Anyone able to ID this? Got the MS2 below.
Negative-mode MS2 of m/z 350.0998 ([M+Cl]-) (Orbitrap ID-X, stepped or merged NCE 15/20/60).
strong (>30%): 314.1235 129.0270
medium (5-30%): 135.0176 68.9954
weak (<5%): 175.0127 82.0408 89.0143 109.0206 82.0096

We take [M+Cl]-, so the intact neutral weighs 350.0998 - 34.9694 = 315.1304 Da.
Mass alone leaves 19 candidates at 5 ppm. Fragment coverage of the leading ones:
C13H16F3N5O -0.9 ppm, 100%
C11H21N7S2 +1.3 ppm, 93%
C8H22FN7OS2 -2.3 ppm, 91%
C10H26ClN5S2 -4.5 ppm, 91%
The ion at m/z 68.9954 discriminates the candidates: C13H16F3N5O gives CF3-, while C11H21N7S2 offers no subformula.
Top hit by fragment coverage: C13H16F3N5O [-0.9 ppm, RDBE 7]
Reading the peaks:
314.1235 C13H15F3N5O-, loss of hydrogen chloride (ClH)
175.0127 C6H2F3N2O-, loss of C7H14ClN3
135.0176 C4H2F3N2-, loss of C9H14ClN3O
129.0270 C5H3F2N2-, loss of C8H13ClFN3O
68.9954 CF3-, loss of C12H16ClN5O
Suggested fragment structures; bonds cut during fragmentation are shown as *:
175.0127 *C(=O)Cn1ccc(C(F)(F)F)n1
135.0176 *n1ccc(C(F)(F)F)n1
68.9954 *C(F)(F)F
Everything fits CCCCn1nccc1NC(=O)Cn1ccc(C(F)(F)F)n1, a C13H16F3N5O molecule.
